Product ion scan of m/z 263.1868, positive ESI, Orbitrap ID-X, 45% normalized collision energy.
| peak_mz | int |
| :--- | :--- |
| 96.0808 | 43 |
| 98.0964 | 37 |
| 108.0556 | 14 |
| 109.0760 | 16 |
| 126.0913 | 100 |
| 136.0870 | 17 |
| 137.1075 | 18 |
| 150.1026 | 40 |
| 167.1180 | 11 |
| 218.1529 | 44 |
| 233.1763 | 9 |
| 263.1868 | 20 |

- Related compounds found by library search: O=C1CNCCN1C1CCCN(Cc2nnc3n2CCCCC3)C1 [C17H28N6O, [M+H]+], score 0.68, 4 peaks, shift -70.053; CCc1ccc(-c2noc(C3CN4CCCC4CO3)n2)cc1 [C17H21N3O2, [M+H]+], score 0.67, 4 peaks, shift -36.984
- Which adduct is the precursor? [M+H]+
- Monoisotopic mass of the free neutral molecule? 262.1794
- Which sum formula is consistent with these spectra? C14H22N4O
- SMILES: CC1CN(C2COC2)CC(C)N1c1ccc(N)nc1
- Which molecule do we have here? 5-[(2S,6S)-2,6-Dimethyl-4-(oxetan-3-yl)piperazin-1-yl]pyridin-2-amine
